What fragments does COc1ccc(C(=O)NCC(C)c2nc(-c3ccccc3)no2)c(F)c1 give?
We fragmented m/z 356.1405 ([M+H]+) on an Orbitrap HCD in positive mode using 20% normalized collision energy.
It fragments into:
      m/e intensity
===================
   69.033      0.07
  153.035      1.00
  170.061      0.36
  187.087      0.23
  238.088      0.08
  356.140      0.03
